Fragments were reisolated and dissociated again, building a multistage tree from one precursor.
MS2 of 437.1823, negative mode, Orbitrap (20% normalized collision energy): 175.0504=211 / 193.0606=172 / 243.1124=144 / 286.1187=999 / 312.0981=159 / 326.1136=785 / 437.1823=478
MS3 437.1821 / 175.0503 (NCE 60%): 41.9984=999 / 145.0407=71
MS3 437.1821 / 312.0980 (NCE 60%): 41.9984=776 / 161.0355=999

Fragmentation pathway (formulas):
C23H25N4O5-, minus C14H18N2O3 gives C9H7N2O2-
C23H25N4O5-, minus C7H11NO gives C16H14N3O4-
{"adduct": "[M-H]-", "formula": "C23H26N4O5", "smiles": "c1cccc2c(=O)n(CCC(=O)NCc3ccco3)c(=O)n(CC(=O)NC3CCCC3)c12"}
